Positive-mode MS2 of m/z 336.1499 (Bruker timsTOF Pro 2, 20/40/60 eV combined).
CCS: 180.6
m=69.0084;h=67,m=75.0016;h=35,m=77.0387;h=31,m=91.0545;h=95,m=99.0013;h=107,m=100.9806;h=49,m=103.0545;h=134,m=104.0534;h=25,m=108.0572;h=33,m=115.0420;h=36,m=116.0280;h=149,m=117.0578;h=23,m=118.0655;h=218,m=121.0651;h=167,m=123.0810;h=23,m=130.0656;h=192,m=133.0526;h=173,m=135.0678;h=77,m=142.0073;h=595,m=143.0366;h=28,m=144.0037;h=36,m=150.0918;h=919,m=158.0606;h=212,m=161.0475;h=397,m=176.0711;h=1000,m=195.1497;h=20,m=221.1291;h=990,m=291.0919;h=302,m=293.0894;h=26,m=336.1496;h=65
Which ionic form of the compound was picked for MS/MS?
[M+H]+
Molecular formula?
C15H21N5O2S
MS2 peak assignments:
291.0919 C13H15N4O2S+, 221.1291 C12H17N2O2+, 176.0711 C10H10NO2+, 150.0918 C9H12NO+, 142.0073 C4H4N3OS+
Which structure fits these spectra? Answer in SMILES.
COc1ccccc1C(CNC(=O)Nc1nnc(C)s1)N(C)C
